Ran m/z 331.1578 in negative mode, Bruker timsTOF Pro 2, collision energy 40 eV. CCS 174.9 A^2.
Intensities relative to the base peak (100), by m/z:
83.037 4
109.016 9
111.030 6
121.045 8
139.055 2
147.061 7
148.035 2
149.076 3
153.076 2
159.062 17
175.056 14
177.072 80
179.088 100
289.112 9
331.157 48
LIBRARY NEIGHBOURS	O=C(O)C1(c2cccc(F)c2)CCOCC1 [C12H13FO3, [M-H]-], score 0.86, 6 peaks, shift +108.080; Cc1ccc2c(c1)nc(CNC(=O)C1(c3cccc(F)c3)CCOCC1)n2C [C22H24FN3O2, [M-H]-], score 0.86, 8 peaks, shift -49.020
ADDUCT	[M-H]-
CANDIDATE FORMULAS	C17H21FN4O2 (+0.7 ppm), C17H30ClO2P (-6.4 ppm), C10H26F2N6S2 (+6.7 ppm); 40 CHNOPSFCl formulas within 10 ppm
FORMULA	C17H21FN4O2
FRAGMENTS	179.088 C11H12FO-, 177.072 C11H10FO-, 159.062 C11H8F-
SMILES	CC(C)n1ncnc1NC(=O)C1(c2ccc(F)cc2)CCOCC1
